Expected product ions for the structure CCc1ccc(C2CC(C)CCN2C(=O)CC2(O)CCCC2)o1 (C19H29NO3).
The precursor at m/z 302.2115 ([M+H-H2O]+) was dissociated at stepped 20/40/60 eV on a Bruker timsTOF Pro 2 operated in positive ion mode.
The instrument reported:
mz,intensity,formula
77.0385,6,C6H5+
79.0542,11,C6H7+
81.0707,11,C6H9+
91.0543,5,C7H7+
93.0703,9,C7H9+
98.0971,7,C6H12N+
105.0697,5,C8H9+
107.0863,5,C8H11+
109.0651,40,C7H9O+
131.0858,5,C10H11+
177.1282,100,C12H17O+
194.1529,5,C12H20NO+
Collision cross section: 174.9
